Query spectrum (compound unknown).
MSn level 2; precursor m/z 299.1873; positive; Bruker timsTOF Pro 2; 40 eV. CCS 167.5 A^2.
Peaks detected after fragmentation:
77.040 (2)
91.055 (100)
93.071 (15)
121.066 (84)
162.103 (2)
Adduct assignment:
[M+H]+
What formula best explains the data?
C17H22N4O
Proposed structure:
COc1ccccc1CN1CCC(Nc2cccnn2)CC1
